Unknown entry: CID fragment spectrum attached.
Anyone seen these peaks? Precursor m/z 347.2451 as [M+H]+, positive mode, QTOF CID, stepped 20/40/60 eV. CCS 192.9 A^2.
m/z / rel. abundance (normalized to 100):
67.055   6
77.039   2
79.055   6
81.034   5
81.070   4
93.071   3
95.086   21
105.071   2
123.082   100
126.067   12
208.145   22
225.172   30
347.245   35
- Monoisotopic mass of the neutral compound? 346.2369
- Which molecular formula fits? C19H30N4O2
- Double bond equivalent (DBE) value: 7
- What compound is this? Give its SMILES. Cn1nc(CC2CCCCC2NC(=O)C=C2CCCCC2)n(C)c1=O
